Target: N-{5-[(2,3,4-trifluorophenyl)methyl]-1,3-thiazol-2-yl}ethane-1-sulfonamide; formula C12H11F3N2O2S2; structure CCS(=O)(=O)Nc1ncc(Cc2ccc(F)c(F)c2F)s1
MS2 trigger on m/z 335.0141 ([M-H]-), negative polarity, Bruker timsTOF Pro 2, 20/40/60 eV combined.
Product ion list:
	81.9748(3) C3NS-
	93.0005(2) C2H5O2S-
	193.9880(42)
	196.0026(2)
	202.0004(3)
	220.9987(18) C10H3F2N2S-
	222.0062(63)
	241.0043(4) C10H4F3N2S-
	242.0131(74)
	335.0140(100) C12H10F3N2O2S2-
